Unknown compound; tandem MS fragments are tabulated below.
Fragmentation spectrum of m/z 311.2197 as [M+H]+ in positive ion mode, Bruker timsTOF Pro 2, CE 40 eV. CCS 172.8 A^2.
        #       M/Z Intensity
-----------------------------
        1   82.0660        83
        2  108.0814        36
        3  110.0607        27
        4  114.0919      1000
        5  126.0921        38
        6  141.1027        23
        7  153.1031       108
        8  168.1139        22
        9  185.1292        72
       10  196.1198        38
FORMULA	C14H26N6O2
SMILES	CNC(=O)C1(COC)CCCN1Cc1nnnn1C(C)(C)C
